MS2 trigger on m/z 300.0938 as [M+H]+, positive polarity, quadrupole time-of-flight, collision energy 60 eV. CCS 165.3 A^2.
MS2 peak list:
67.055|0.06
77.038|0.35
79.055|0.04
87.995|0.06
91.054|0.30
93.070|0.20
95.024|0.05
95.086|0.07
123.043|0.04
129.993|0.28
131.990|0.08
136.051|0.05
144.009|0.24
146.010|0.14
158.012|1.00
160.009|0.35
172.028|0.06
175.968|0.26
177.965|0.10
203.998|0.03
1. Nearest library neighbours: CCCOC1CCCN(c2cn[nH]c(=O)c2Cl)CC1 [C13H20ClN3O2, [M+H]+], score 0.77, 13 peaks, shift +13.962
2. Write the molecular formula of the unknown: C13H18ClN3OS
3. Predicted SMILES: O=c1[nH]ncc(N2CCSC3(CCCCC3)C2)c1Cl
